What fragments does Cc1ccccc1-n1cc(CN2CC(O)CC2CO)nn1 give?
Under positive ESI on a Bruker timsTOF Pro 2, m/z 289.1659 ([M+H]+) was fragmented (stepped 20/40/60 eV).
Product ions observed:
data = [(82.065, 7, "C5H8N+"), (91.055, 26, "C7H7+"), (100.076, 17, "C5H10NO+"), (102.047, 4), (115.055, 31), (118.065, 8), (118.086, 11, "C5H12NO2+"), (126.092, 5), (128.062, 17), (129.057, 11), (130.087, 36, "C6H12NO2+"), (142.066, 20), (142.086, 10), (143.073, 36), (144.081, 100), (146.095, 6), (154.087, 11), (261.160, 29), (289.166, 42, "C15H21N4O2+")]
CCS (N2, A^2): 172.3
